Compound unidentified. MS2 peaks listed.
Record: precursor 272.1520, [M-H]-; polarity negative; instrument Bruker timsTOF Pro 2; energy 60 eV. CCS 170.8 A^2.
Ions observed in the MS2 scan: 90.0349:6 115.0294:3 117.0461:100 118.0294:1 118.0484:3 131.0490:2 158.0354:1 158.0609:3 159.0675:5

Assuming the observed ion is [M-H]-, M is 272.1520 + 1.0073 = 273.1593 Da.
9 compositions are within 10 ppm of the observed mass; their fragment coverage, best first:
C14H19N5O +1.2 ppm, 98%
C6H21ClFN9 +0.1 ppm, 84%
C12H24N3O2P -4.9 ppm, 9%
Given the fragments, C14H19N5O is the most plausible formula (+1.2 ppm; RDBE 8).
Formulas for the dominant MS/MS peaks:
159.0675 C8H7N4-, loss of C6H11NO
117.0461 C7H5N2-, loss of C7H13N3O
90.0349 C6H4N-, loss of C8H14N4O
Substructure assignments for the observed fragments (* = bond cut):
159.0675 *Nc1ccc(-n2cncn2)cc1
90.0349 *Nc1ccc(*)cc1
Record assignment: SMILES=N(C(=O)C(N)CC(C)C)c1ccc(-n2cncn2)cc1; formula=C14H19N5O
